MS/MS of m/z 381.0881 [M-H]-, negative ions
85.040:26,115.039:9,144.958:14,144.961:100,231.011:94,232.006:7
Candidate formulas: C17H20Cl2N4O2 (-2.5 ppm), C13H16Cl2N10 (+4.5 ppm), C12H24F2O7S2 (+5.8 ppm), C15H23FO6S2 (+8.8 ppm); 171 CHNOPSFCl formulas within 10 ppm
Assigned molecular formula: C17H20Cl2N4O2
Label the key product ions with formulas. 231.011 C9H9Cl2N2O-, 144.961 C6H3Cl2-, 85.040 C3H5N2O-
What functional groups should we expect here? amide, benzene ring, pyrazole, aryl chloride
SMILES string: Cc1nn(C)c(C)c1CC(=O)NCCNC(=O)c1ccc(Cl)c(Cl)c1
Which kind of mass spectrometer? Bruker timsTOF Pro 2
CE: 40 eV
Collision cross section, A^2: 188.1
